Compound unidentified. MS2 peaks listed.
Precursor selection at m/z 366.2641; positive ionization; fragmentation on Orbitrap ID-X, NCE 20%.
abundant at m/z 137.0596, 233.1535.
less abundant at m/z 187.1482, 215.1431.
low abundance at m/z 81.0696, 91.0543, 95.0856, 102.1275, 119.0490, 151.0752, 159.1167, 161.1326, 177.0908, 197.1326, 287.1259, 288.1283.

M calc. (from [M+NH4]+): 366.2641 - 18.0338 = 348.2303 Da
Exam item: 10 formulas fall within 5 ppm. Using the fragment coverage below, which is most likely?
C21H32O4 +0.6 ppm, 91%
C14H32N6O2S -1.4 ppm, 48%
C12H26F2N10 -2.1 ppm, 9%
C22H28N4 -3.2 ppm, 12%
C22H33FS +4.5 ppm, 11%
The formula C21H32O4 best accounts for the observed fragments, at +0.6 ppm and RDBE 6.
Major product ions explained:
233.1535 C15H21O2+, loss of C6H15NO2
215.1431 C15H19O+, loss of C6H17NO3
187.1482 C14H19+, loss of C7H17NO4
151.0752 C9H11O2+, loss of C12H25NO2
137.0596 C8H9O2+, loss of C13H27NO2
119.0490 C8H7O+, loss of C13H29NO3
Any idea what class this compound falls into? Prenol lipids / Sesquiterpenoids
The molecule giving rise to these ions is C=C(C(=O)O)C1CC(OC(=O)CC(C)CC)C2(C)CCCC(=C)C2C1 (C21H32O4).
